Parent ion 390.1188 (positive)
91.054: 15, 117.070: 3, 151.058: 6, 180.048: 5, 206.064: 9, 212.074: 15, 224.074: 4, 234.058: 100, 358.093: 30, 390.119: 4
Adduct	[M+H]+
Formula	C20H23NO3S2
Rdbe	10
Smiles	COC(=O)c1c(NC(=O)C(C)SCc2ccccc2)sc2c1CCCC2
Instrument	Orbitrap ID-X
Collision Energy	NCE 20%
